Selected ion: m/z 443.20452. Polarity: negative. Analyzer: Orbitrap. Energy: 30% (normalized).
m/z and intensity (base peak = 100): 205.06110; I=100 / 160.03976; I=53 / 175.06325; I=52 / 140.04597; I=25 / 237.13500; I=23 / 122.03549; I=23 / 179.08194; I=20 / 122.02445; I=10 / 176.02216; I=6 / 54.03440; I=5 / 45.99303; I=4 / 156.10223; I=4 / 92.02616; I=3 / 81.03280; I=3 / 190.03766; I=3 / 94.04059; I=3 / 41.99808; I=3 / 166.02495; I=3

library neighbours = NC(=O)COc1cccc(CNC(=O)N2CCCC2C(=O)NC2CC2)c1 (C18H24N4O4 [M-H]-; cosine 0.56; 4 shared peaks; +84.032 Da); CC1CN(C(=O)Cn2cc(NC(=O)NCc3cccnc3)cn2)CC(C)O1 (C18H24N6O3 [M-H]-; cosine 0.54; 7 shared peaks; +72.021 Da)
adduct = [M-H]-
neutral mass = 444.2121
formula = C21H28N6O5
fragments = 237.13500 C11H17N4O2-; 205.06110 C10H9N2O3-; 175.06325 C8H7N4O-; 160.03976 C9H6NO2-; 122.03549 C5H4N3O-
smiles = CCC(NC(=O)Nc1cnn(CC(=O)N2CC(C)OC(C)C2)c1)c1cccc([N+](=O)[O-])c1
